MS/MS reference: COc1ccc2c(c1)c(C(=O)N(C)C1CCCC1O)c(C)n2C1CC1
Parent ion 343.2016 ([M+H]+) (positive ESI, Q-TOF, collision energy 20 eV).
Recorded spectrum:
{"mass": [114.0918, 142.0869, 202.1232, 228.1023, 325.1913, 343.2022],
 "intensity": [16, 5, 34, 78, 3, 100],
 "label": ["C6H12NO+", "C7H12NO2+", "C13H16NO+", "C14H14NO2+", "C20H25N2O2+", "C20H27N2O3+"]}
